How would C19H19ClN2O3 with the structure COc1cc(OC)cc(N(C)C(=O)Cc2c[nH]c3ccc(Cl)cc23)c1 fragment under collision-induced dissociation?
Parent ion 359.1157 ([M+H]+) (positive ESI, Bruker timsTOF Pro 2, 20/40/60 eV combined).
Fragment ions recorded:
101.039:2[C8H5+] 110.060:5 124.076:5[C7H10NO+] 125.084:7[C7H11NO+] 128.050:10[C9H6N+] 129.057:7[C9H7N+] 153.079:12 164.027:100[C9H7ClN+] 168.103:69[C9H14NO2+] 194.082:4[C10H12NO3+] 359.116:22[C19H20ClN2O3+]
